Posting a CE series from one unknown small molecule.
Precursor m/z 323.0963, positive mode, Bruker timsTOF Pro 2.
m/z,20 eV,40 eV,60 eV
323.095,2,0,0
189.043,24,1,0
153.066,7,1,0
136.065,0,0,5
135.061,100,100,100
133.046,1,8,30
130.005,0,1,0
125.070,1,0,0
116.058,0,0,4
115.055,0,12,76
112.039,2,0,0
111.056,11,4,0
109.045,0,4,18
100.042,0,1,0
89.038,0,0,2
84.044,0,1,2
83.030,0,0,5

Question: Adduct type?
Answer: [M+H]+
Question: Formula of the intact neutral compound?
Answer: C16H16ClFN2O2
Question: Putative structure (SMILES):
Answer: Cc1noc(Cl)c1CCC(=O)NC1CCc2cc(F)ccc21
